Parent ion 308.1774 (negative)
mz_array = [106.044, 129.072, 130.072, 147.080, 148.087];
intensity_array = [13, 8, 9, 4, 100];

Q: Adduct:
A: [M-H]-
Q: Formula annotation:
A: C19H23N3O
Q: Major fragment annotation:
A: 148.087 C8H10N3-; 147.080 C10H11O-; 129.072 C10H9-
Q: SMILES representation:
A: Cc1cc(NCC2(c3ccccc3)CC(O)C2)nc(C2CC2)n1
Q: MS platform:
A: Bruker timsTOF Pro 2
Q: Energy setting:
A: 40 eV
Q: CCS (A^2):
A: 182.9
